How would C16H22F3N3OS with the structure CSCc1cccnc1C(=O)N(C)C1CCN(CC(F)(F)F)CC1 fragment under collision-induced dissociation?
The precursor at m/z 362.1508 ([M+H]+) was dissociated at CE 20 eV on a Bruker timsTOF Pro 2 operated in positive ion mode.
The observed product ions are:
Moderate (5–30 %): 362.1517 [C16H23F3N3OS+] | Intense (> 30 %): 166.0326 [C8H8NOS+], 166.0844 [C7H11F3N+]
